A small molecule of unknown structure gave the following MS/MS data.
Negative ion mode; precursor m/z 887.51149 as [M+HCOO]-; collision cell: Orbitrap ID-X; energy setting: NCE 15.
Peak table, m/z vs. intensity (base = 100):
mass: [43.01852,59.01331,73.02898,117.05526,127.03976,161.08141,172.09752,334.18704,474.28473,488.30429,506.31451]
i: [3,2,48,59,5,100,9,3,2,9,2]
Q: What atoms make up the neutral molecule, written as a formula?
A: C43H74N2O14
Q: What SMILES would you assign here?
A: COC1C(O)CC(=O)OC(C)CC=CC=CC(OC2CCC(N(C)C)C(C)O2)C(C)CC(CC=O)C1OC1OC(C)C(OC2CC(C)(O)C(O)C(C)O2)C(N(C)C)C1O
Q: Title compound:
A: Spiramycin
Q: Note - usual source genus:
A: Streptomyces
